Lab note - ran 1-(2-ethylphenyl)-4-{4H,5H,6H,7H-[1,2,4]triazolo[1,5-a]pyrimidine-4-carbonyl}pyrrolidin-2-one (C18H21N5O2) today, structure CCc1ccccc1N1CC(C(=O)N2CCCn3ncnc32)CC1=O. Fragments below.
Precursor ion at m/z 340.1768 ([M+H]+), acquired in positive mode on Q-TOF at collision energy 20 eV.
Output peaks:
tall (> 30 %): 125.083 [C5H9N4+], 207.088 [C9H11N4O2+], 340.177 [C18H22N5O2+]
medium (5–30 %): 134.097 [C9H12N+], 179.093 [C8H11N4O+], 191.093 [C9H11N4O+], 216.103 [C13H14NO2+]
short (≤ 5 %): 219.089 [C10H11N4O2+]
Ion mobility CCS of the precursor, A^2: 182.5
